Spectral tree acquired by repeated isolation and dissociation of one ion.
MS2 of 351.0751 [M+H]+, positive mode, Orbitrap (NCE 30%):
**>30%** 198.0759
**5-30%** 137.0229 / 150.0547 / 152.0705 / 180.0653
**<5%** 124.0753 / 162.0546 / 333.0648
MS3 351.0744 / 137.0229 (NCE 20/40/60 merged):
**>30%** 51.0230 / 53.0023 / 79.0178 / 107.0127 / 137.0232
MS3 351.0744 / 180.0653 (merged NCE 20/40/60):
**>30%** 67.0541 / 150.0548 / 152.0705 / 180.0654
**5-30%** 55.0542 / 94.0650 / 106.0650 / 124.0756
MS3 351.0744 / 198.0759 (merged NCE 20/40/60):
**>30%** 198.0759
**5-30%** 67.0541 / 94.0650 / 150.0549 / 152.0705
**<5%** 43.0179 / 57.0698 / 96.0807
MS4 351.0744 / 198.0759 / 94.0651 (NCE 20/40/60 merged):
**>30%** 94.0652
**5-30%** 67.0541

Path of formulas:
C16H16ClN2O5+, minus C9H11ClN2O2 gives C7H5O3+
C16H16ClN2O5+, minus C7H6ClNO2 gives C9H10NO3+
Question: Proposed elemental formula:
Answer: C16H15ClN2O5
Question: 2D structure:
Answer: O=C(Nc1cc2c(cc1Cl)OCO2)c1coc(C2CCOCC2)n1
